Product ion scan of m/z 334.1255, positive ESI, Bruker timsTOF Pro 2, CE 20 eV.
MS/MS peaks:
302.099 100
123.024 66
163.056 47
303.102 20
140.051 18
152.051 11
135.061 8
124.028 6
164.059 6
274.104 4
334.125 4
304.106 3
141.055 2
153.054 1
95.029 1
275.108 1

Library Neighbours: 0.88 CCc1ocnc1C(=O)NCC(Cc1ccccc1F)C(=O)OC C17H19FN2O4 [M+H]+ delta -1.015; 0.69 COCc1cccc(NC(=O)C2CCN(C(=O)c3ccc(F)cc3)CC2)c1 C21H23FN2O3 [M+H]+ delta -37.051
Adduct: [M+H]+
Candidate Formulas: C10H19ClF3N5O2 (+0.9 ppm), C18H17F2NO3 (+1.7 ppm), C13H18ClF2N5O (+4.3 ppm), C9H25ClN5O2PS (+8.1 ppm), C24H15NO (+8.6 ppm); 62 CHNOPSFCl formulas within 10 ppm
Formula: C18H17F2NO3
Rdbe: 10
Smiles: COC(=O)C(CNC(=O)c1ccc(F)cc1)Cc1ccc(F)cc1
